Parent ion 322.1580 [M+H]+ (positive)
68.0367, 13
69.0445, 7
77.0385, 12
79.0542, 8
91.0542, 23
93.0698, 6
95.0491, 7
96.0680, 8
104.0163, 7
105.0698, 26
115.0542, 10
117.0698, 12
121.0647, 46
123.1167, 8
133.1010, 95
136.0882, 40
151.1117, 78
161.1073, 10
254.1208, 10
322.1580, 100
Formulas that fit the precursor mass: C16H23N3O2S (-1.2 ppm), C9H23N9S2 (-3.3 ppm), C18H24ClNO2 (+3.6 ppm), C13H24FN3O3S (-4.7 ppm); 16 CHNOPSFCl formulas within 5 ppm. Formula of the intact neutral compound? C16H23N3O2S. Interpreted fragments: 133.1010 C10H13+; 117.0698 C9H9+; 68.0367 C3H4N2+. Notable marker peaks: 77.0385 = phenyl. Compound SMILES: O=S(=O)(NCCCn1ccnc1)c1c(C)c(C)cc(C)c1C. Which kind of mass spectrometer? Orbitrap ID-X, MSn scans merged into one pseudo-MS2. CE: stepped or merged NCE 20/40/45/60.
